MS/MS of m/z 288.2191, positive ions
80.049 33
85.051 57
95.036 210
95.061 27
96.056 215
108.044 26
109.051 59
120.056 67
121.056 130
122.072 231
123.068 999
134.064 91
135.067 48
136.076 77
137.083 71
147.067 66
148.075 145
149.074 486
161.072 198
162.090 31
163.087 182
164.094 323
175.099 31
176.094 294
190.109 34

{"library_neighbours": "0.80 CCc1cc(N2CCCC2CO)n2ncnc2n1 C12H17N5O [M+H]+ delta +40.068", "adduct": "[M+H]+", "formula": "C16H25N5", "fragments": "190.109 C9H12N5+; 176.094 C8H10N5+; 164.094 C7H10N5+; 163.087 C7H9N5+; 161.072 C7H7N5+; 148.075 C7H8N4+; 147.067 C7H7N4+; 135.067 C6H7N4+", "smiles": "CCc1cc(N2CCCCC2C(C)CC)n2ncnc2n1", "instrument": "Bruker timsTOF Pro 2", "collision_energy": "60 eV", "ccs": "171.4"}
